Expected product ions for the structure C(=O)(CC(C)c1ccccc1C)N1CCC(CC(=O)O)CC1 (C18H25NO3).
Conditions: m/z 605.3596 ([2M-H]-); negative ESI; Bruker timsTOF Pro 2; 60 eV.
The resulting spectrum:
[140.1074, 11] (C8H14NO-)|[142.0871, 94] (C7H12NO2-)|[159.0815, 31] (C11H11O-)|[166.1232, 6] (C10H16NO-)|[176.1086, 14] (C11H14NO-)|[230.1541, 14] (C15H20NO-)|
[258.1864, 48] (C17H24NO-)|[302.1766, 100] (C18H24NO3-)
Ion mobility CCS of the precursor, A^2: 255.0
